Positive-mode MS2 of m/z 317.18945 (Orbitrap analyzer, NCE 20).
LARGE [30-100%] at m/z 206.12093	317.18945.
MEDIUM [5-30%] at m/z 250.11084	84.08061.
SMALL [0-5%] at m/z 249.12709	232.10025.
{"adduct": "[M+H]+", "formula": "C15H28N2O3S", "smiles": "CC(C)CS(=O)(=O)C1CCN(C(=O)NC2CCCC2)CC1"}
